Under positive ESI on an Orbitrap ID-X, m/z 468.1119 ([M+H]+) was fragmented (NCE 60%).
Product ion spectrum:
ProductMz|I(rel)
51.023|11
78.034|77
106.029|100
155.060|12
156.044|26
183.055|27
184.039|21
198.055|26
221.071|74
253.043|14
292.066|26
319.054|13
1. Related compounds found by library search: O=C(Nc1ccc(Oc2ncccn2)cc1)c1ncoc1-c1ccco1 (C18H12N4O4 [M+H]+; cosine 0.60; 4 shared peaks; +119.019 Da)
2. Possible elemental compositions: C16H29Cl2FNO7P (+0.8 ppm), C25H17N5O3S (-1.3 ppm), C24H21NO7S (+1.6 ppm), C16H25F4NO6S2 (-2.8 ppm), C12H22ClF3N7O5P (-3.1 ppm); 170 CHNOPSFCl formulas within 5 ppm
3. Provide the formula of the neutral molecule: C25H17N5O3S
4. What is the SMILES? O=C(NN=Cc1ccc(Sc2nc3ccccc3c(=O)n2-c2ccccc2)o1)c1ccncc1
